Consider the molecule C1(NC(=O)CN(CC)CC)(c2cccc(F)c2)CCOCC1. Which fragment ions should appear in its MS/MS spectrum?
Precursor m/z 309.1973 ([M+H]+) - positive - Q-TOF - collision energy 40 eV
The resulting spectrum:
* (179.0873, 2) C11H12FO+
* (161.0771, 13) C11H10F+
* (149.0767, 39) C10H10F+
* (146.0528, 10) C10H7F+
* (135.0609, 13) C9H8F+
* (134.0529, 3) C9H7F+
* (133.0451, 2) C9H6F+
* (131.1182, 5) C6H15N2O+
* (131.0498, 18)
* (129.0701, 3) C10H9+
* (123.0607, 13) C8H8F+
* (121.0457, 6) C8H6F+
* (109.0453, 37) C7H6F+
* (103.0546, 5) C8H7+
* (86.0966, 100) C5H12N+
Collision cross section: 175.0
